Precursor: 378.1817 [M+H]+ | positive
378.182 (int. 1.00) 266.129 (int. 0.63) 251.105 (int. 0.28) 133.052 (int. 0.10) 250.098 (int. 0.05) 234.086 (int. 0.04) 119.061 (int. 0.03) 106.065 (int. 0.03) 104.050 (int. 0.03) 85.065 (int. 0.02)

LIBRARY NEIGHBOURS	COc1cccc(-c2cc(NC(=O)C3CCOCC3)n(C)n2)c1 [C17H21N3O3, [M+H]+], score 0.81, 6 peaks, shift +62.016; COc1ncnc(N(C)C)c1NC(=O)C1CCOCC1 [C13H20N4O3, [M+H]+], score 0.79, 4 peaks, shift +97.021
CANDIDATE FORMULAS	C22H23N3O3 (+1.3 ppm), C14H27F4N3O2S (-4.2 ppm), C15H31F3NO2PS (-5.6 ppm), C18H29ClFNO4 (-6.6 ppm), C14H30ClF2N3O2S (+7.7 ppm); 74 CHNOPSFCl formulas within 10 ppm
FORMULA	C22H23N3O3
SMILES	COc1ccccc1-c1cc(NC(=O)C2CCOCC2)n(-c2ccccc2)n1
INSTRUMENT	Bruker timsTOF Pro 2
COLLISION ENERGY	stepped 20/40/60 eV
CCS	195.7
